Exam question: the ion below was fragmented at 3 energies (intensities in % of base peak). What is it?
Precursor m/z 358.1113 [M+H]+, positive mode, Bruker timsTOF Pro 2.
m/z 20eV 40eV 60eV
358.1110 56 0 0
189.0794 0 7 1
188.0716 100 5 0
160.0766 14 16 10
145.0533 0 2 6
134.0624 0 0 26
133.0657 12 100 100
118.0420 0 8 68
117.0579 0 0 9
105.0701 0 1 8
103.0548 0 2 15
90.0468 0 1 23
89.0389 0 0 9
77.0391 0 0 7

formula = C19H19NO4S
smiles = COc1ccc(-c2nc(CS(=O)(=O)c3ccc(C)cc3C)co2)cc1
